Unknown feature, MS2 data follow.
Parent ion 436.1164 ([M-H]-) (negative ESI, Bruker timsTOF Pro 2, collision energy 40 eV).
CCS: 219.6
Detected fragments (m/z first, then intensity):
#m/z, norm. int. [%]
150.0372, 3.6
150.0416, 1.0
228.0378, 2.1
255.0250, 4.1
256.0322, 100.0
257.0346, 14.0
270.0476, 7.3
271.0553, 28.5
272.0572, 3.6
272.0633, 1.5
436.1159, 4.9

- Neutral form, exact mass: 437.1232
- Looking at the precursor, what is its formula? C23H22N3O2S2-
- Annotated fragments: 255.0250 C13H7N2O2S-, 150.0372 C8H8NS-
- Which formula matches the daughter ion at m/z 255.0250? C13H7N2O2S-
- Name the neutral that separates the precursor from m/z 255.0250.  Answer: C10H15NS
- Which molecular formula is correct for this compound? C23H23N3O2S2
- How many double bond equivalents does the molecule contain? 14
- Functional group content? methoxy, tertiary amine, thioether, benzene ring, thiophene, pyrimidine
- Translate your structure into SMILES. CN(Cc1ccc(SC)cc1)Cc1nc2cc(-c3ccc(OC)cc3)sc2c(=O)[nH]1
